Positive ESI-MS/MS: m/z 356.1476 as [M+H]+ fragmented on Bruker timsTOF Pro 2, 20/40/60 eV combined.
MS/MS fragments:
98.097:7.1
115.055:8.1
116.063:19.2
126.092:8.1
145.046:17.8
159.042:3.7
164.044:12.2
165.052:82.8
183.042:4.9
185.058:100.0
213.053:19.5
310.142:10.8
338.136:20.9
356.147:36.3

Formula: C18H20F3NO3
Smiles: CC1CC(C(=O)O)CN(C(=O)C2(c3cccc(C(F)(F)F)c3)CC2)C1
